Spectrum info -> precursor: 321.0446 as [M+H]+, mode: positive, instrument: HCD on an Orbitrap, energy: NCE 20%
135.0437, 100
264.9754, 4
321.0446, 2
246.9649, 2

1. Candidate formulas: C11H11F3N4S2 (-1.2 ppm), C14H10FN2O4P (+3.4 ppm), C15H13ClN2O2S (-4.1 ppm), C7H15Cl2FN6OS (-5.0 ppm); 44 CHNOPSFCl formulas within 5 ppm
2. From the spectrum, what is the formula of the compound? C15H13ClN2O2S
3. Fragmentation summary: 135.0437 C8H7O2+
4. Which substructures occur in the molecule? aniline nitrogen, benzene ring, aryl chloride
5. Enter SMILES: S=C(NCc1ccc2c(c1)OCO2)Nc1ccc(Cl)cc1
6. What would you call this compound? 1-(1,3-benzodioxol-5-ylmethyl)-3-(4-chlorophenyl)thiourea
